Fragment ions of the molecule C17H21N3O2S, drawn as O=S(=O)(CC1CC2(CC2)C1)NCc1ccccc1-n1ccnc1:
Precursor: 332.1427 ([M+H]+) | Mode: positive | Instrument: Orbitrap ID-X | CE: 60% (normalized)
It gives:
tall [above 30% of base peak]: [67.0539 [C5H7+] 130.0647 157.0756 [C10H9N2+] 172.0866 [C10H10N3+]]
medium [5-30%]: [55.0540 [C4H7+] 91.0538 [C7H7+] 103.0538 117.0569 145.0757 [C9H9N2+] 155.0599 [C10H7N2+] 156.0677 [C10H8N2+]]
short [below 5%]: [65.0383 [C5H5+] 69.0444 [C3H5N2+] 93.0695 [C7H9+] 95.0487 95.0851 [C7H11+] 116.0491 118.0647 144.0679 [C9H8N2+] 170.0710 [C10H8N3+]]
